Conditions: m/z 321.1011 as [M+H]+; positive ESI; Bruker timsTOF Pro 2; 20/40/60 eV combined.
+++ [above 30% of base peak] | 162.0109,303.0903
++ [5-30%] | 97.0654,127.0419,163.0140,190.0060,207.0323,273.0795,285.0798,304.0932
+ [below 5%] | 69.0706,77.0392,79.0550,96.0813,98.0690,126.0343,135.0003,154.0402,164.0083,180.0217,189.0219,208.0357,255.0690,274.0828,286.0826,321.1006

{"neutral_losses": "H2O (water) to 303.0903", "formula": "C16H17ClN2O3", "smiles": "c1cc(Cl)cc2nc(C(=O)NCC3(O)CCOCC3)ccc12", "name": "7-chloro-N-[(4-hydroxyoxan-4-yl)methyl]quinoline-2-carboxamide"}
